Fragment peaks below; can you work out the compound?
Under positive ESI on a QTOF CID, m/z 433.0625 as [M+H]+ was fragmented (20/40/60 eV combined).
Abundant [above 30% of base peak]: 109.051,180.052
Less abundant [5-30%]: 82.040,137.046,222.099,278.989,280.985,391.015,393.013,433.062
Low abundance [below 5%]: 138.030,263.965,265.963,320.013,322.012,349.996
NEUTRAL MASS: 432.0546
PRECURSOR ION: C17H18BrN6O3+
FRAGMENTS: 391.015 C14H12BrN6O3+
NEUTRAL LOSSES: C3H6 (propene) to 391.015
FORMULA: C17H17BrN6O3
RDBE: 12
GROUPS: methoxy; benzene ring; imidazole; pyrimidine; aryl bromide
SMILES: COc1ccc(Br)cc1-c1nnc2n(C(C)C)c3c(=O)[nH]c(=O)n(C)c3n12
